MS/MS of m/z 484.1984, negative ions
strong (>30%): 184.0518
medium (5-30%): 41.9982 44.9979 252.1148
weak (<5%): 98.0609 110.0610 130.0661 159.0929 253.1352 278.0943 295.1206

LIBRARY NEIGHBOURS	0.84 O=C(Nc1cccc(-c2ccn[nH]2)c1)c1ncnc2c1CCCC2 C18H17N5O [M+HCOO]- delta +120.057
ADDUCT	[M+HCOO]-
FORMULA	C26H25N5O2
RDBE	17
SMILES	O=C(NCCc1c[nH]c2ccccc12)C1CCN(c2ncnc3c2oc2ccccc23)CC1
INSTRUMENT	Orbitrap ID-X
COLLISION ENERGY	NCE 60
